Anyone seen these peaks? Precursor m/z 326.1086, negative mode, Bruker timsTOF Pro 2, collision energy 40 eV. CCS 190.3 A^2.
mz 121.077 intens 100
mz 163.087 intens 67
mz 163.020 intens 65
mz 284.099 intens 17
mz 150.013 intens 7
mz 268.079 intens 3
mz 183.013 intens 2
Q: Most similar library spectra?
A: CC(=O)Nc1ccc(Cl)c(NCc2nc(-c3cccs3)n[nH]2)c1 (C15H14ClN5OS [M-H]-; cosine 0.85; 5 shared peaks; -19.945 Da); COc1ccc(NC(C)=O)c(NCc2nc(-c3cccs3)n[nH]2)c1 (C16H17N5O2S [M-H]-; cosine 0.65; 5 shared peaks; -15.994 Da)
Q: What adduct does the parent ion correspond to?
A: [M-H]-
Q: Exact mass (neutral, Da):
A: 327.1154
Q: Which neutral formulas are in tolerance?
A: C16H17N5OS (+1.5 ppm), C8H13F4N9O (-6.2 ppm), C10H17ClF3N7 (-8.3 ppm), C12H19F2NO7 (+8.9 ppm); 50 CHNOPSFCl formulas within 10 ppm
Q: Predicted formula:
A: C16H17N5OS
Q: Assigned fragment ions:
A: 284.099 C14H14N5S-, 163.087 C9H11N2O-, 150.013 C6H4N3S-, 121.077 C7H9N2-
Q: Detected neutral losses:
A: C2H2O (ketene) to 284.099
Q: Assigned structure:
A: CC(=O)Nc1ccc(C)c(NCc2nc(-c3cccs3)n[nH]2)c1
Q: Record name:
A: N-[4-methyl-3-({[3-(thiophen-2-yl)-1H-1,2,4-triazol-5-yl]methyl}amino)phenyl]acetamide
